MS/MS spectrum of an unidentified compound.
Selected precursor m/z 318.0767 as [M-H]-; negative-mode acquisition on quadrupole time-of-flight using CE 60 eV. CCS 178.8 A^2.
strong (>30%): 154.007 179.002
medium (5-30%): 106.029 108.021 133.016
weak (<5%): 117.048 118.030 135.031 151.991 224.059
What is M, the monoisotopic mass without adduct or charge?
319.0836
List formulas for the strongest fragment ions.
154.007 C7H5ClNO-, 135.031 C5H3N4O-, 133.016 C5HN4O-
m/z 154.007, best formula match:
C7H5ClNO-
From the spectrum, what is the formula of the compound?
C14H14ClN5O2
Annotated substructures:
aniline nitrogen, benzene ring, pyrazole, pyrimidine, aryl chloride
Resolved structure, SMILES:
[nH]1c(NCc2ccc(OCC)c(Cl)c2)nc(=O)c2cn[nH]c12
